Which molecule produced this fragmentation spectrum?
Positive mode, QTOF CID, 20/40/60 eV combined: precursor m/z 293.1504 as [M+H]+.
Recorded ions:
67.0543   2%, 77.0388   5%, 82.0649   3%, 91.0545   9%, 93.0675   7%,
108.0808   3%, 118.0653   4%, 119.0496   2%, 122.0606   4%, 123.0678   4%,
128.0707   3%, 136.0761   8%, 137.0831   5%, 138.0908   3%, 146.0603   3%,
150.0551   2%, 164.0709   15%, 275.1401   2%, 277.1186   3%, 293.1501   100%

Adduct [M+H]+ -> M = 293.1504 - 1.0073 = 292.1431 Da
Filtering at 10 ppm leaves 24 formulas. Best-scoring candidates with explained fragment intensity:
C8H20N8O2S +0.4 ppm, 79%
C15H20N2O4 +2.8 ppm, 92%
C8H17FN8O3 +8.1 ppm, 80%
Fragment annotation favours C15H20N2O4, with a +2.8 ppm error and RDBE of 7.
The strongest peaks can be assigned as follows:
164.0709 C9H10NO2+, loss of C6H11NO2
137.0831 C8H11NO+, loss of C7H10NO3
136.0761 C8H10NO+, loss of C7H11NO3
122.0606 C7H8NO+, loss of C8H13NO3
77.0388 C6H5+, loss of C9H16N2O4
Match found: C15H20N2O4 / CC(C)c1cc(C(=O)N2CC(C)C(C(=O)O)C2)cc(O)n1
